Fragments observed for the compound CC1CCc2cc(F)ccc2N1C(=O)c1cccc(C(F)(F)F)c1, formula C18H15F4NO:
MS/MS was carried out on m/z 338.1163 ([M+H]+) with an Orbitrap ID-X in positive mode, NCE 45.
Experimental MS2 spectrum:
ABUNDANT, >30%: 173.021 [C8H4F3O+]. LESS ABUNDANT, 5-30%: 55.054 [C4H7+]	150.035 [C8H5FNO+]	254.061	276.064 [C15H9F3NO+]	284.070 [C14H10F4NO+]	296.070 [C15H10F4NO+]. LOW ABUNDANCE, <5%: 256.058 [C15H8F2NO+]	338.117 [C18H16F4NO+].
